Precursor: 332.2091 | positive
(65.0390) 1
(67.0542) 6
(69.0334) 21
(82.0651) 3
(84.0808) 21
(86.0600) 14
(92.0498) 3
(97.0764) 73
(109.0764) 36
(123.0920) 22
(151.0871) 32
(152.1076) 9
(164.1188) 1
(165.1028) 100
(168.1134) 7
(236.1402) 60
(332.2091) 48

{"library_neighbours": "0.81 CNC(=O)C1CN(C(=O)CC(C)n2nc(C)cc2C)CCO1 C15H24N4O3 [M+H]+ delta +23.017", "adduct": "[M+H]+", "formula": "C17H25N5O2", "fragments": "236.1402 C12H18N3O2+; 165.1028 C9H13N2O+; 151.0871 C8H11N2O+; 123.0920 C7H11N2+; 109.0764 C6H9N2+; 97.0764 C5H9N2+; 84.0808 C5H10N+; 69.0334 C4H5O+", "smiles": "Cc1cc(C)n(C(C)CC(=O)NC2(c3noc(C)n3)CCCC2)n1", "instrument": "Bruker timsTOF Pro 2", "collision_energy": "20/40/60 eV combined", "ccs": "183.1"}
